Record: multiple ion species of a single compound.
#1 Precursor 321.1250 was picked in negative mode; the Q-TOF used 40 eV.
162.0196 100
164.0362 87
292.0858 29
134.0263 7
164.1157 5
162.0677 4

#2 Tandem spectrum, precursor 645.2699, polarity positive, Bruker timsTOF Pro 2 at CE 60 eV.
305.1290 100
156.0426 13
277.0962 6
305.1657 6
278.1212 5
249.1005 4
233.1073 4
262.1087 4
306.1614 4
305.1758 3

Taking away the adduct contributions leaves 322.1323 from 321.1250 as [M-H]-; 322.1313 from 645.2699 as [2M+H]+.
Which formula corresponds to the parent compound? C19H18N2O3. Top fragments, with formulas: from the [M-H]- precursor, 292.0858 C17H12N2O3-; 164.0362 C8H6NO3-; 162.0677 C10H10O2-; 162.0196 C8H4NO3-; 134.0263 C7H4NO2-. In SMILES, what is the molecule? CCOc1ccc(NC(=O)c2cncc3ccccc23)cc1CO.
